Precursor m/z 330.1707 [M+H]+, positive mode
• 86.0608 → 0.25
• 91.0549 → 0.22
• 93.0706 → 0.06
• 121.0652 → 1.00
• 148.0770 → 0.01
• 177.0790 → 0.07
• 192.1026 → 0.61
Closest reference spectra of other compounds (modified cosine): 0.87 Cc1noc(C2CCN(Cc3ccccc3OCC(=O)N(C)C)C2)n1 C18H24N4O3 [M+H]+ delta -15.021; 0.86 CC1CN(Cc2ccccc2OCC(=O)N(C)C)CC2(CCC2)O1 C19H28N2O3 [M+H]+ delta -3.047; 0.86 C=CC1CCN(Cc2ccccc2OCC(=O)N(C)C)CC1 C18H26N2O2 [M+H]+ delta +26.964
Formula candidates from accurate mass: C14H26F3NO2S (-0.6 ppm), C19H23NO4 (+2.2 ppm), C13H24N5O3P (+5.3 ppm); 35 CHNOPSFCl formulas within 10 ppm
Elemental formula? C19H23NO4
Number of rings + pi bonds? 9
In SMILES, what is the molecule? CCc1ccc(C2COCCN2C(=O)Cc2ccccc2OC)o1
MS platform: Bruker timsTOF Pro 2
Energy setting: 40 eV
